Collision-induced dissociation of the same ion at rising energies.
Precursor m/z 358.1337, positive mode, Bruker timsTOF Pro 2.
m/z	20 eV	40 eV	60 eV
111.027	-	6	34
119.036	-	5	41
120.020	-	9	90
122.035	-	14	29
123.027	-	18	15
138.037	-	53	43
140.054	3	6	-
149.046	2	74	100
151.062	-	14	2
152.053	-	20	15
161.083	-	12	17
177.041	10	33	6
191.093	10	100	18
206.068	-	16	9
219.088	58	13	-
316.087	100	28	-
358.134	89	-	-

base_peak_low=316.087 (C14H14N5O2S+); base_peak_high=149.046 (C6H5N4O+)
What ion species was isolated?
[M+H]+
Fragment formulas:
316.087 C14H14N5O2S+; 219.088 C10H11N4O2+; 206.068 C8H8N5O2+; 191.093 C9H11N4O+; 177.041 C7H5N4O2+; 161.083 C8H9N4+; 152.053 C8H10NS+; 151.062 C6H7N4O+
Which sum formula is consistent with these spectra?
C17H19N5O2S
Any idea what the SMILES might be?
CC(C)n1ncc2c(=O)n(CC(=O)N3CCc4sccc4C3)cnc21
